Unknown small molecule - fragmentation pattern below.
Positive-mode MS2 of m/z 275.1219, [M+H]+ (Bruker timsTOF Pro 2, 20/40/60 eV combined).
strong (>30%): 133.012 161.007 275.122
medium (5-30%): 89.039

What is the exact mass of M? 274.1140
The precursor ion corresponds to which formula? C15H19N2OS+
Which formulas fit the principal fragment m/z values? 161.007 C9H5OS+; 133.012 C8H5S+
Propose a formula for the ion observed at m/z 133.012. C8H5S+
Mass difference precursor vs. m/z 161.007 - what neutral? C6H14N2
Which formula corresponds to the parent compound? C15H18N2OS
double_bond_equivalents: 8
What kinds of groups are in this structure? amide; secondary amine; benzene ring; pyrrolidine; thiophene
Can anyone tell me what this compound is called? {[1-(1-benzothiophene-5-carbonyl)pyrrolidin-3-yl]methyl}(methyl)amine
Compound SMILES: CNCC1CCN(C(=O)c2ccc3sccc3c2)C1
